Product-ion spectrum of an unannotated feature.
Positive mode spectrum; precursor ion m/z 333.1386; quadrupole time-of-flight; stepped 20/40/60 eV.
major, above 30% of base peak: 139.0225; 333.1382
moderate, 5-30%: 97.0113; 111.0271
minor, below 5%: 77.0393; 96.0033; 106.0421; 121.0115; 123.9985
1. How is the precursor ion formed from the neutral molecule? [M+H]+
2. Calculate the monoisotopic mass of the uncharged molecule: 332.1307
3. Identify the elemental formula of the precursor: C16H21N4O2S+
4. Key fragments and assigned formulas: 139.0225 C7H7OS+, 111.0271 C6H7S+, 97.0113 C5H5S+
5. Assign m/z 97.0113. C5H5S+
6. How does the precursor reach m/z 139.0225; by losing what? C9H14N4O
7. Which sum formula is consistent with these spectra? C16H20N4O2S
8. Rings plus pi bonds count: 9
9. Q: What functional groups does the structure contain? amide, methoxy, aniline nitrogen, piperazine, thiophene, pyrimidine
10. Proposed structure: CCc1ccsc1C(=O)N1CCN(c2nccc(OC)n2)CC1
11. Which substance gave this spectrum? 2-[4-(3-ethylthiophene-2-carbonyl)piperazin-1-yl]-4-methoxypyrimidine
